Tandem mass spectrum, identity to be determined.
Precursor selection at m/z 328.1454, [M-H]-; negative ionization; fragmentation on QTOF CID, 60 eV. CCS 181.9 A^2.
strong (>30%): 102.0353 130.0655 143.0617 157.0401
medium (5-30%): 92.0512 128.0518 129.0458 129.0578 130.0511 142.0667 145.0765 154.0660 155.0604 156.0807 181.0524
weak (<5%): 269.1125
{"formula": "C21H19N3O", "smiles": "Cc1[nH]c2ccccc2c1NC(=O)CCc1ccc2ccccc2n1"}
